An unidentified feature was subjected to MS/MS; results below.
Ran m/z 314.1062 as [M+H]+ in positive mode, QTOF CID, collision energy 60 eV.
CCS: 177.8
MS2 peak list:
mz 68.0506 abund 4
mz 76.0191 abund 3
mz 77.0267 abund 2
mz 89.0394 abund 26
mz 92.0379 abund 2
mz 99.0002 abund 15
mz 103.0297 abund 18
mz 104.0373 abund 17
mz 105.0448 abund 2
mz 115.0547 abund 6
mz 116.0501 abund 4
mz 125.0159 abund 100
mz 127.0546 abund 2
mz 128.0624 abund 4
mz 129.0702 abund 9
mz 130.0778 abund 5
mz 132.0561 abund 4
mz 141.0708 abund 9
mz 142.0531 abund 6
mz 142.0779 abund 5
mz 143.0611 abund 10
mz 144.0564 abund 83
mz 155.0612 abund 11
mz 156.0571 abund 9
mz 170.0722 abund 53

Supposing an [M+H]+ ion, M works out to 314.1062 - 1.0073 = 313.0989 Da.
Of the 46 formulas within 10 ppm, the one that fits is C17H16ClN3O (+2.3 ppm, RDBE 11).
How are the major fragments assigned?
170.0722 C9H13ClN+, loss of C8H4N2O
156.0571 C8H11ClN+, loss of C9H6N2O
155.0612 C10H7N2+, loss of C7H10ClNO
144.0564 C8H6N3+, loss of C9H11ClO
143.0611 C9H7N2+, loss of C8H10ClNO
125.0159 C7H6Cl+, loss of C10H11N3O; chlorobenzyl
104.0373 C6H4N2+, loss of C11H13ClNO
103.0297 C6H3N2+, loss of C11H14ClNO
89.0394 C7H5+, loss of C10H12ClN3O
Result: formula C17H16ClN3O, SMILES N#Cc1ccnc(N2CCC(O)(Cc3cccc(Cl)c3)C2)c1
